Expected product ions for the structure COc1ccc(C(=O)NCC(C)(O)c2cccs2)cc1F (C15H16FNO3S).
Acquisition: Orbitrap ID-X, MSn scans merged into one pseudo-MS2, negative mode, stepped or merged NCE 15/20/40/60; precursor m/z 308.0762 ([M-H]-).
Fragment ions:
Intense:
224.0729 [C11H11FNO3-] 138.0124 [C7H3FO2-] 110.0174 [C6H3FO-]
Moderate:
209.0493 [C10H8FNO3-] 125.0410 [C7H6FO-] 111.0252 [C6H4FO-] 98.0248 [C4H4NO2-] 89.0033 [C6HO-] 75.0240 [C6H3-] 70.0298 [C3H4NO-] 62.0161 41.9984 [CNO-]
